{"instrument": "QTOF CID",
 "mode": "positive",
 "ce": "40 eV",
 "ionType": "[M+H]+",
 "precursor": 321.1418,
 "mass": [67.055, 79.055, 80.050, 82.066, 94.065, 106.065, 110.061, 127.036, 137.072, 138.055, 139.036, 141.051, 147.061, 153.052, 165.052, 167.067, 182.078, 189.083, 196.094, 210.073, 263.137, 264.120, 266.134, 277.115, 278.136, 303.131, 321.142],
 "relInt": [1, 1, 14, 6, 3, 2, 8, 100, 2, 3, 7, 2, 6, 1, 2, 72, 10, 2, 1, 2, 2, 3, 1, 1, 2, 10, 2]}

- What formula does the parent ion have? C17H19F2N2O2+
- Parent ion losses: H2O (water) to 303.131
- Give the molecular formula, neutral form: C17H18F2N2O2
- Anyone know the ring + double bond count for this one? 9
- Detected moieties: amide; nitrile; benzene ring; pyrrolidine; aryl fluoride
- Proposed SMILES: N#CC1(C(=O)N2CCC(c3c(F)cccc3F)C2)CCOCC1
